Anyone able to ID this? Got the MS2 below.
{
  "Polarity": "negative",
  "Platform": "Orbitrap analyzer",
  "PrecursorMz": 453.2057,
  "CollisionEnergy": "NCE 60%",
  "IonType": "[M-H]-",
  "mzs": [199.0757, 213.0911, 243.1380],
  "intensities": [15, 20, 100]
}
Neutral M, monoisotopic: 454.2144. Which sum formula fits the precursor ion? C30H29O4-. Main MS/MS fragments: 243.1380 C16H19O2-, 213.0911 C14H13O2-, 199.0757 C13H11O2-. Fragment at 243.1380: C16H19O2-. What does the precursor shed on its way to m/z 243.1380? C14H10O2. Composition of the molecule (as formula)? C30H30O4. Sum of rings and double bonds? 16. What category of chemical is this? Benzene and substituted derivatives / Biphenyls and derivatives. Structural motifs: carboxylic acid; ketone; benzene ring. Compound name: Biphenylindanone A. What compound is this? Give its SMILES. Cc1c(OCc2cccc(-c3ccc(C(=O)O)cc3)c2)cc2c(c1C)C(=O)C(C1CCCC1)C2.
